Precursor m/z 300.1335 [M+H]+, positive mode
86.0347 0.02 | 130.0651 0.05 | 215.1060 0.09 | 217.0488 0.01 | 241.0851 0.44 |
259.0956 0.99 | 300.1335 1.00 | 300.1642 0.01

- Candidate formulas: C11H18ClN7O (+0.3 ppm), C13H21ClF3NO (-0.5 ppm), C11H17F4N3O2 (+1.8 ppm), C14H19F2N3S (-1.8 ppm); 15 CHNOPSFCl formulas within 5 ppm
- Neutral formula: C11H18ClN7O
- Exercise: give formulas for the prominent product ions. 241.0851 C10H14ClN4O+, 215.1060 C9H16ClN4+
- Predicted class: Pyrazines
- Predicted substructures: guanidine, aryl chloride
- Best-matching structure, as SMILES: CCN(c1nc(N)c(C(=O)N=C(N)N)nc1Cl)C(C)C
- Compound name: EIPA
- Instrument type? Orbitrap ID-X
- Energy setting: NCE 20
